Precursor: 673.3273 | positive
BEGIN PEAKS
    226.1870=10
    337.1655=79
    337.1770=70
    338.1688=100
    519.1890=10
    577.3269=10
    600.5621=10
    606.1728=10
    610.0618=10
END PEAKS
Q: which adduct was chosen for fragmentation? [2M+H]+. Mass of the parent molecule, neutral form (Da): 336.1605. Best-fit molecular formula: C18H25ClN2O2. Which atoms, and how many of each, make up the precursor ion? C36H51Cl2N4O4+. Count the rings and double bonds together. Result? 7. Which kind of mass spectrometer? Bruker timsTOF Pro 2. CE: 20 eV. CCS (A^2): 246.1.
